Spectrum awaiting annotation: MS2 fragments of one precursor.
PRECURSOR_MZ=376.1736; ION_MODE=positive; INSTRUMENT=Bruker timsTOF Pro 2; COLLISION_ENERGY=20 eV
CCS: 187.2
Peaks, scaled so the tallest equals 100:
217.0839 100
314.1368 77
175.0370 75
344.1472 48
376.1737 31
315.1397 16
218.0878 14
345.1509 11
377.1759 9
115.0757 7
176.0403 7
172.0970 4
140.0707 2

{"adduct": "[M+H]+", "neutral_mass": "375.1657", "precursor_ion": "C18H25F3NO4+", "fragments": "314.1368 C16H19F3NO2+, 217.0839 C11H12F3O+, 175.0370 C8H6F3O+", "formula": "C18H24F3NO4", "rdbe": "6", "groups": "amide, methoxy, benzene ring, trifluoromethyl", "smiles": "C1COCCC1(OC)C(=O)NCc1ccc(OC(C)C)cc1C(F)(F)F"}
